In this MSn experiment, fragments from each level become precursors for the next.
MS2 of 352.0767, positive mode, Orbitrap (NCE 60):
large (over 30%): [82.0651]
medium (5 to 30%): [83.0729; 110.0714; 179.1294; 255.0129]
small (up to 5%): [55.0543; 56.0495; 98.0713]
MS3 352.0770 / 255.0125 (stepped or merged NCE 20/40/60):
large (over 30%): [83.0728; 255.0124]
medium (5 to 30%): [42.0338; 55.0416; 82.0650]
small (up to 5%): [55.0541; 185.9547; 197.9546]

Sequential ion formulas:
C14H19BrN5O+, minus C4H7N3 gives C10H12BrN2O+
Question: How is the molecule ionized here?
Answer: [M+H]+
Question: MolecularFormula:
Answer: C14H18BrN5O
Question: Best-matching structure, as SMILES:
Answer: n1nc(C)n(C)c1CN1CCC(Oc2ccncc2Br)C1
